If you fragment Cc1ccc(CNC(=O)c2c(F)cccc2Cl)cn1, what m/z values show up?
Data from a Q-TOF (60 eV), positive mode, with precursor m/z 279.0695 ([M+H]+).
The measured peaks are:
strong (>30%): 156.9880 [C7H3ClFO+] 128.9910 [C6H3ClF+] 108.9845 107.0733 [C7H9N+] 106.0657
medium (5-30%): 94.0657 [C6H8N+] 92.0498 [C6H6N+] 77.0391 [C6H5+]
Collision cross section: 162.2
